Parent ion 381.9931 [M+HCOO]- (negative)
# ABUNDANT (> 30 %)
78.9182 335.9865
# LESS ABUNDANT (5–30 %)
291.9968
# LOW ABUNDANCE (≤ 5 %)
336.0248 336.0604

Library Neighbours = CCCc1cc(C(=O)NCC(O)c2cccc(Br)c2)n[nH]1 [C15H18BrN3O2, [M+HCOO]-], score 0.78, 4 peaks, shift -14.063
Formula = C14H12BrNO4
Fragments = 335.9865 C14H11BrNO4-; 291.9968 C13H11BrNO2-; 78.9182 Br-
Neutral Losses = CH2O2 (formic acid from the adduct) to 335.9865
Smiles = O=C(CCc1ccco1)Nc1cc(Br)cc(C(=O)O)c1
Instrument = Orbitrap ID-X
Collision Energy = NCE 20
